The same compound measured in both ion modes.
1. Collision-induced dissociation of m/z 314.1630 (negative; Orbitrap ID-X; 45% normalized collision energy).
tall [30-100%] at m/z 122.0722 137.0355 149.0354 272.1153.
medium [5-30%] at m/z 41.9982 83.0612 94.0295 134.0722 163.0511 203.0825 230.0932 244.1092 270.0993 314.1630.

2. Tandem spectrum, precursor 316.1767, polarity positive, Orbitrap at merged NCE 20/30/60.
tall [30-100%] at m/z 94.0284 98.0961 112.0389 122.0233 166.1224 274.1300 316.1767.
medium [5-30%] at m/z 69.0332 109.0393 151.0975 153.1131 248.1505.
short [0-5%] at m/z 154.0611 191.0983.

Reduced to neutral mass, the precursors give 315.1703 from 314.1630 as [M-H]-; 315.1694 from 316.1767 as [M+H]+.
formula: C16H21N5O2
fragments: from the [M+H]+ precursor, 274.1300 C13H16N5O2+, 153.1131 C7H13N4+, 151.0975 C7H11N4+, 122.0233 C6H4NO2+, 94.0284 C5H4NO+
smiles: n1ncn(C(C)C)c1C1CCN(C(=O)c2cncc(O)c2)CC1
name: 5-{4-[4-(propan-2-yl)-4H-1,2,4-triazol-3-yl]piperidine-1-carbonyl}pyridin-3-ol
